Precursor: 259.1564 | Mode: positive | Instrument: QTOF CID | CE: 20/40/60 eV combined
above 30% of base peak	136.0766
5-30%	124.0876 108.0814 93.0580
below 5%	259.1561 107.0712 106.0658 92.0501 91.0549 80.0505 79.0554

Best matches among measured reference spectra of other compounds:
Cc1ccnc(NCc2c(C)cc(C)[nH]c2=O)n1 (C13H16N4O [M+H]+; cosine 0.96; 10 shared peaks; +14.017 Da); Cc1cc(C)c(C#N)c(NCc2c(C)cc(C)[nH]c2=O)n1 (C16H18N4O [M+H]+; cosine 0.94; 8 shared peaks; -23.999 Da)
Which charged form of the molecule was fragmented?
[M+H]+
Which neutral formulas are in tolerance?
C6H20ClFN8 (+3.0 ppm), C14H18N4O (+4.1 ppm), C8H20F2N4O3 (-4.7 ppm); 10 CHNOPSFCl formulas within 10 ppm
Top-ranked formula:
C14H18N4O
Annotated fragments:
136.0766 C8H10NO+; 124.0876 C6H10N3+; 108.0814 C7H10N+; 107.0712 C7H9N+; 93.0580 C6H7N+
Canonical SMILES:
Cc1cc(C)c(CNc2ncc(C)c(C)n2)c(=O)[nH]1
